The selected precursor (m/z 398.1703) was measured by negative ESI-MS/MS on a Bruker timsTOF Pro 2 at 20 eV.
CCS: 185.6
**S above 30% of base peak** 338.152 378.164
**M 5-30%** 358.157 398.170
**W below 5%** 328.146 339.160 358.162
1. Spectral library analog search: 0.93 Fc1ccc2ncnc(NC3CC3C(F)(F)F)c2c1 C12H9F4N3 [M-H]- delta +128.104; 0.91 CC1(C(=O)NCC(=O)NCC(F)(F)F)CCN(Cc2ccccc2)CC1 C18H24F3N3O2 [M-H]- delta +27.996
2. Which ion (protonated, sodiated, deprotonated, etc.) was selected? [M-H]-
3. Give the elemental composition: C19H24F3N3O3
4. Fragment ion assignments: 378.164 C19H22F2N3O3-, 358.157 C19H21FN3O3-, 338.152 C19H20N3O3-, 328.146 C18H19FN3O2-
5. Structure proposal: c1cc(OC)c(O)cc1CN1CCOCC1c1c(C)nn(CC(F)(F)F)c1C
